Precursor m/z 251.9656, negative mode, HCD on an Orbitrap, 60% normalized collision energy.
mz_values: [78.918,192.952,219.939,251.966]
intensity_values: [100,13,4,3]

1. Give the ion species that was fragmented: [M-H]-
2. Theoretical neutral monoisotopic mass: 252.9738
3. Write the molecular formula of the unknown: C10H8BrNO2
4. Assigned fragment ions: 219.939 C9H3BrNO-; 192.952 C8H4BrN-; 78.918 Br-
5. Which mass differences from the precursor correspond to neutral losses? CH4O (methanol) to 219.939
6. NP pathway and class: Alkaloids; Tryptophan alkaloids; Simple indole alkaloids
7. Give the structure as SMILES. c1cc2c(C(=O)OC)c[nH]c2cc1Br
8. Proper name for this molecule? Methyl 6-bromo-1H-indole-3-carboxylate
